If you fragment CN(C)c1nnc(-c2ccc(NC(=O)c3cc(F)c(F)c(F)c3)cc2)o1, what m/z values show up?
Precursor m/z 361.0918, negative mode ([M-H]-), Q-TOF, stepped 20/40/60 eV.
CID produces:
361.092 100 C17H12F3N4O2-
275.045 39
131.012 34 C6H2F3-
111.006 22 C6HF2-
143.025 17 C8H3N2O-
229.073 12 C11H9N4O2-
158.036 12 C8H4N3O-
289.048 7
212.032 5 C13H4F2N-
346.069 3 C16H9F3N4O2-
90.999 2 C6F-
215.058 2 C10H7N4O2-
Ion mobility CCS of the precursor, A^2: 186.0
